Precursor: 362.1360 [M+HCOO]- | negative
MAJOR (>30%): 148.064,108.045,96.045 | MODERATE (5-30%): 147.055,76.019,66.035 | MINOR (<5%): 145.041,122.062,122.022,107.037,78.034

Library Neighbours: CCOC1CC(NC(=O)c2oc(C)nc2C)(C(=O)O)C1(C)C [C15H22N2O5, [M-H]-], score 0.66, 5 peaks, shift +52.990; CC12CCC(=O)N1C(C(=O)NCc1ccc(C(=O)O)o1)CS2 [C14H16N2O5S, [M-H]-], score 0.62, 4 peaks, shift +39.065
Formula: C16H19N3O4
Smiles: COc1ccc(C2OCCC2NC(=O)NCc2ccco2)cn1
Instrument: Bruker timsTOF Pro 2
Collision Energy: 60 eV
Ccs: 189.9
